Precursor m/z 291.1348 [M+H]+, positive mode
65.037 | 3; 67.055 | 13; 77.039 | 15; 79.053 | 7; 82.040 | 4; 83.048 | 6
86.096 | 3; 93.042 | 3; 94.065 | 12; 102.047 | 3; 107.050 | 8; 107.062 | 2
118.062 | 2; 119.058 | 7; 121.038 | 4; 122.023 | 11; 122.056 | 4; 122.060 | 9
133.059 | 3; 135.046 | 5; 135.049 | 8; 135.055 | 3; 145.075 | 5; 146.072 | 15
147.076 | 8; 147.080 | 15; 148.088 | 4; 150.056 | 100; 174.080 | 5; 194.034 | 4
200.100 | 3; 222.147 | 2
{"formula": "C15H18N2O4", "fragments": "150.056 C8H8NO2+, 122.023 C6H4NO2+, 94.065 C6H8N+, 77.039 C6H5+, 67.055 C5H7+", "smiles": "O=C(NC1CC1C1CC1C(=O)O)c1coc(C2CCC2)n1", "instrument": "Bruker timsTOF Pro 2", "collision_energy": "40 eV", "ccs": "169.1"}
